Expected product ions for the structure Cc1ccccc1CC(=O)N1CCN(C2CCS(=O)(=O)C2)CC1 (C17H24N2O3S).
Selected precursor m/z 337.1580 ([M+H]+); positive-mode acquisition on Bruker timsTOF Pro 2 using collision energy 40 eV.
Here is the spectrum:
# m/e | INTENSITY
77.039 | 3
79.054 | 4
87.092 | 17
105.070 | 100
125.108 | 7
162.059 | 7
205.101 | 47
207.098 | 4
Collision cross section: 179.4
